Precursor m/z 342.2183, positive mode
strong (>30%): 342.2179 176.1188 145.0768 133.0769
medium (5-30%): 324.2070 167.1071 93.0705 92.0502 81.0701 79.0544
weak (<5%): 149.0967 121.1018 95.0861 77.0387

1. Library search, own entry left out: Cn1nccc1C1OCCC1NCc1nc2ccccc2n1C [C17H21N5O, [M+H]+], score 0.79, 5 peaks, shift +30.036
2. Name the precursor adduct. [M+H]+
3. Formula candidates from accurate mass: C14H33Cl2N5 (-0.8 ppm), C20H27N3O2 (+2.0 ppm), C10H25F2N9O2 (+3.2 ppm), C15H33FNO4P (-6.2 ppm), C16H33ClFNO3 (-6.7 ppm); 30 CHNOPSFCl formulas within 10 ppm
4. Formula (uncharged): C20H27N3O2
5. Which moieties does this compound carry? amide; benzene ring; imidazole
6. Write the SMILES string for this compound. CN(CCc1nc2ccccc2[nH]1)C(=O)C1CCOC2(CCCC2)C1
7. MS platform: Bruker timsTOF Pro 2
8. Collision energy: 20/40/60 eV combined
9. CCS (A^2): 190.3
